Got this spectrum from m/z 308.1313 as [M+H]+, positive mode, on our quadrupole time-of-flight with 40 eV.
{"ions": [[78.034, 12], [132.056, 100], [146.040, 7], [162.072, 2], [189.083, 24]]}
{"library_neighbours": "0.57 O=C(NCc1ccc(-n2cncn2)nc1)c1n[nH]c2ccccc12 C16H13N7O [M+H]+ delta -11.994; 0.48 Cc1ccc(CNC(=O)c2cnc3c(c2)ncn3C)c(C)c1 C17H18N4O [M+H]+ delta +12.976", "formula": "C17H14FN5", "fragments": "189.083 C11H10FN2+, 146.040 C9H5FN+, 132.056 C7H6N3+", "smiles": "CN(Cc1nnc2ccccn12)c1ccc2ccc(F)cc2n1", "name": "7-fluoro-N-methyl-N-({[1,2,4]triazolo[4,3-a]pyridin-3-yl}methyl)quinolin-2-amine"}
